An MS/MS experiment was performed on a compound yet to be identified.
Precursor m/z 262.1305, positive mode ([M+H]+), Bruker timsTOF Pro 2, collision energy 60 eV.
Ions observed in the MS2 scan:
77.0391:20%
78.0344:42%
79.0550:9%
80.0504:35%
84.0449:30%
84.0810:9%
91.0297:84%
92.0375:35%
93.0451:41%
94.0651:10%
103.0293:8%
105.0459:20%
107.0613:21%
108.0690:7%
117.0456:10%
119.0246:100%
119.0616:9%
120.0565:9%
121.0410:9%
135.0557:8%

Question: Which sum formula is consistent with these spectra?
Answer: C12H15N5O2
Question: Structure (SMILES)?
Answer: CC1CN(C(=O)c2ccc3nnnn3c2)CCCO1
Question: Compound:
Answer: 2-methyl-4-{[1,2,3,4]tetrazolo[1,5-a]pyridine-6-carbonyl}-1,4-oxazepane
